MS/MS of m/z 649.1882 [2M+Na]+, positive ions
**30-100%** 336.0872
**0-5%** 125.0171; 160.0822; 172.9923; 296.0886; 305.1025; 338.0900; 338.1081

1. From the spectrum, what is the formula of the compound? C14H19NO5S
2. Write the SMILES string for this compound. COc1ccc2c(c1)CN(S(=O)(=O)CCCC(=O)O)CC2
3. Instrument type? Bruker timsTOF Pro 2
4. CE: stepped 20/40/60 eV
5. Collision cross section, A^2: 243.9
